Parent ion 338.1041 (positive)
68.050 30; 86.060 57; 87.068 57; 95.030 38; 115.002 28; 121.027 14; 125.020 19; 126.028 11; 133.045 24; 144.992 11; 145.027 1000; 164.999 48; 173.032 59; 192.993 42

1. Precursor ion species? [M+H]+
2. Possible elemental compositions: C16H16FNO6 (+2.0 ppm), C14H18F3NO3S (+2.6 ppm), C20H19NS2 (+2.8 ppm), C12H15F4N5S (-4.8 ppm); 77 CHNOPSFCl formulas within 10 ppm
3. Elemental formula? C14H18F3NO3S
4. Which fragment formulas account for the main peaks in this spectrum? 192.993 C7H4F3OS+; 145.027 C7H4F3+; 87.068 C4H9NO+; 86.060 C4H8NO+
5. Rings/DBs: 5
6. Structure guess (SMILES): CC(C)N(C)C(=O)C(C)S(=O)(=O)c1cccc(C(F)(F)F)c1
7. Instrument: Bruker timsTOF Pro 2
8. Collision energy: 60 eV
9. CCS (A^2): 168.5
